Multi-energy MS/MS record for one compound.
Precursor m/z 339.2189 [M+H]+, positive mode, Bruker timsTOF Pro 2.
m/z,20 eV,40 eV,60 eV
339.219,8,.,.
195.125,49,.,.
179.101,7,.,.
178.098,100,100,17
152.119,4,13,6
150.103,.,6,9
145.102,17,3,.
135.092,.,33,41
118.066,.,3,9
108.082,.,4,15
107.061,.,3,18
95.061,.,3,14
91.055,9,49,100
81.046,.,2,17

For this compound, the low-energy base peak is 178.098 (C9H12N3O+) and the high-energy base peak is 91.055 (C7H7+).
{"fragments": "195.125 C9H15N4O+, 178.098 C9H12N3O+, 152.119 C8H14N3+, 145.102 C11H13+, 135.092 C8H11N2+, 108.082 C7H10N+, 107.061 C6H7N2+, 95.061 C5H7N2+", "formula": "C20H26N4O", "smiles": "O=C(NC(c1ccccc1)C1CCC1)N1CCC(c2c[nH]cn2)CC1"}
